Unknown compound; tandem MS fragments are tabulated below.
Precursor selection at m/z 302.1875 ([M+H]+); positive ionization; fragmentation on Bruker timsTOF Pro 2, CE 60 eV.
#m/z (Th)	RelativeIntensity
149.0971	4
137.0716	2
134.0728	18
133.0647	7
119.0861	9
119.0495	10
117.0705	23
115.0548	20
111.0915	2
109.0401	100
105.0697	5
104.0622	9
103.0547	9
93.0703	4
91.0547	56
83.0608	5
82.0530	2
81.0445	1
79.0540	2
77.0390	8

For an [M+H]+ ion, the uncharged species has mass 302.1875 - 1.0073 = 301.1802 Da.
Note: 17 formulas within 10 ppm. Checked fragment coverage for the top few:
C14H24FN3O3 +0.2 ppm, 79%
C17H23N3O2 +4.0 ppm, 97%
C12H24ClN7 +6.8 ppm, 69%
C14H27N3O2S -7.2 ppm, 75%
C10H20FN9O +9.1 ppm, 93%
The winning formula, C17H23N3O2, shows a +4.0 ppm deviation and RDBE 8.
Here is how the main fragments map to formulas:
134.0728 C7H8N3+, loss of C10H16O2
117.0705 C9H9+, loss of C8H15N3O2
115.0548 C9H7+, loss of C8H17N3O2
109.0401 C5H5N2O+, loss of C12H19NO
91.0547 C7H7+, loss of C10H17N3O2; benzyl/tropylium
Rough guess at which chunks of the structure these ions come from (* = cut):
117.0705 *CCc1ccc(C)c(*)c1
115.0548 *CCc1ccc(C)c(*)c1
109.0401 *C(=O)c1cc(C)nn1*
91.0547 *c1ccc(C)c(*)c1
The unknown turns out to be 1-ethyl-N-[2-(3-methoxy-4-methylphenyl)ethyl]-3-methyl-1H-pyrazole-5-carboxamide; its formula is C17H23N3O2 and its SMILES is CCn1nc(C)cc1C(=O)NCCc1ccc(C)c(OC)c1.
